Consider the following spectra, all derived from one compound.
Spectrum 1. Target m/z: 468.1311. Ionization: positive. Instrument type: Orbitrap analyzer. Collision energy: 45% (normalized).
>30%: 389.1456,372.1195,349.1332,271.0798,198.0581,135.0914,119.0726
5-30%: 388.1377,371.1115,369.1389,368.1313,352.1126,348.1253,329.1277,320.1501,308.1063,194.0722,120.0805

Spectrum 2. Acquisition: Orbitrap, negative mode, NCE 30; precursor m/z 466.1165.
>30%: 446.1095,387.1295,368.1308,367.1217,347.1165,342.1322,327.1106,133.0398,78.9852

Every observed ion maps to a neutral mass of 467.1238 from 468.1311 as [M+H]+; 467.1238 from 466.1165 as [M-H]-.
1. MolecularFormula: C20H20F3N5O3S
2. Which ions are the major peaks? from the [M-H]- precursor, 446.1095 C20H18F2N5O3S-
3. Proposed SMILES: CN(c1cccc(CNc2nc(Nc3ccc(O)cc3)ncc2C(F)(F)F)c1)S(C)(=O)=O
